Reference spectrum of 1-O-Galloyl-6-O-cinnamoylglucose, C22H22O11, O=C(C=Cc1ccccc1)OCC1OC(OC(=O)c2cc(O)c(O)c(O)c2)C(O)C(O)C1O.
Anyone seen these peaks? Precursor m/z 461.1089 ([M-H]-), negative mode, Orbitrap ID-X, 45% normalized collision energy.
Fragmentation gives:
59.0135 15
71.0135 11
123.0086 66
124.0164 11
125.0242 56
141.0192 17
147.0450 50
151.0034 54
161.0605 59
168.0062 10
169.0139 100
211.0243 15
